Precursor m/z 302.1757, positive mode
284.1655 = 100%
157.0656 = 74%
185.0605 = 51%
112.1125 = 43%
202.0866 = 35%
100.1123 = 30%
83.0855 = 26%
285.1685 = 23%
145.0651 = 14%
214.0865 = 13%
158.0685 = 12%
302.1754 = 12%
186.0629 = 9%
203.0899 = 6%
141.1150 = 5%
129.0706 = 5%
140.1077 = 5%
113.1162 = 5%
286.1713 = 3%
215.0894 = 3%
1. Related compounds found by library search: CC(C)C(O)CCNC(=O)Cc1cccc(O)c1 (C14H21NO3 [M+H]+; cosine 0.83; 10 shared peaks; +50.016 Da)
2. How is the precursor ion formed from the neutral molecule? [M+H]+
3. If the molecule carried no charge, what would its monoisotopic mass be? 301.1678
4. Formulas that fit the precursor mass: C13H26F3NOS (-1.0 ppm), C9H25FN5O3P (+1.7 ppm), C18H23NO3 (+2.1 ppm), C11H20FN7O2 (+7.2 ppm); 17 CHNOPSFCl formulas within 10 ppm
5. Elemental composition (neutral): C18H23NO3
6. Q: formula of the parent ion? C18H24NO3+
7. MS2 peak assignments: 284.1655 C18H22NO2+, 202.0866 C12H12NO2+, 185.0605 C12H9O2+, 157.0656 C11H9O+, 112.1125 C7H14N+
8. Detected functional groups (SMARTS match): amide; alcohol; benzene ring
9. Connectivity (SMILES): CC(C)CC(O)CNC(=O)COc1ccc2ccccc2c1
10. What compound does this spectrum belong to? N-(2-hydroxy-4-methylpentyl)-2-(naphthalen-2-yloxy)acetamide
11. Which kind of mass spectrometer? Bruker timsTOF Pro 2
12. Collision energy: 20 eV
13. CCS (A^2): 179.7
